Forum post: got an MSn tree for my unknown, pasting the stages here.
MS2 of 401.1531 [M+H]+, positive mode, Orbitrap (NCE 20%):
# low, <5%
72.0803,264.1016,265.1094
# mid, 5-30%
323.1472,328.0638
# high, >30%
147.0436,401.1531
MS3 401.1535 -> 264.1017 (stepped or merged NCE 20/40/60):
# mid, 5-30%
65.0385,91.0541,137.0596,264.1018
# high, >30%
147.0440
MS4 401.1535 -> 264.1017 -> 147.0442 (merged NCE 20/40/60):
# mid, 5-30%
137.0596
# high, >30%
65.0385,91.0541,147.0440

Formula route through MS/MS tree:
C21H25N2O4S+ -(C4H11NO2S)-> C17H14NO2+ -(C8H7N)-> C9H7O2+
{"formula": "C21H24N2O4S", "smiles": "CCN(CC)S(=O)(=O)c1ccc2c(c1)CCN2C(=O)c1ccc2c(c1)CCO2"}
